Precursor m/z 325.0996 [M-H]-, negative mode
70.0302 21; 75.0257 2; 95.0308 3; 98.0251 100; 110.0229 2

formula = C18H15FN2O3
fragments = 98.0251 C4H4NO2-; 95.0308 C6H4F-; 70.0302 C3H4NO-
smiles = c1(NC(=O)c2cccc(F)c2)ccc(CC2CC(=O)NC2=O)cc1
instrument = Bruker timsTOF Pro 2
collision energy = 60 eV
ccs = 182.1
